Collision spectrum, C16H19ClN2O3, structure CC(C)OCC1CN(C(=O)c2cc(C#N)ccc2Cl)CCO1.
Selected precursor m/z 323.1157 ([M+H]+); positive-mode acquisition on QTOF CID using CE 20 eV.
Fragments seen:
281.0694; 100
263.0585; 29
237.0430; 3
208.0167; 14
207.0325; 7
163.9903; 28
100.0765; 8
